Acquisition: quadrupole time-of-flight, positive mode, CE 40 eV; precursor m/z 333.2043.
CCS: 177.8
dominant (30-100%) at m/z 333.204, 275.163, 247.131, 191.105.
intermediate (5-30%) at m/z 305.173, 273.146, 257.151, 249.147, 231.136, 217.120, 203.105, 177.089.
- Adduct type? [M+H]+
- Exact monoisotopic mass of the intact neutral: 332.1961
- Which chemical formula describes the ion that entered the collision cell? C16H25N6O2+
- Determine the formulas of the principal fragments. 305.173 C14H21N6O2+, 275.163 C13H19N6O+, 273.146 C13H17N6O+, 249.147 C11H17N6O+, 247.131 C11H15N6O+, 231.136 C11H15N6+, 217.120 C10H13N6+, 191.105 C8H11N6+
- State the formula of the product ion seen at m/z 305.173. C14H21N6O2+
- Losses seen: C2H4 (ethylene) to 305.173
- Predicted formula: C16H24N6O2
- Number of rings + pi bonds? 8
- Groups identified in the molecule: methoxy, aniline nitrogen, morpholine, pyrazole
- Assigned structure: COCCn1c(-c2ccnn2C)nnc1N1CCOC2(CCC2)C1
- What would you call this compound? 8-[4-(2-methoxyethyl)-5-(1-methyl-1H-pyrazol-5-yl)-4H-1,2,4-triazol-3-yl]-5-oxa-8-azaspiro[3.5]nonane
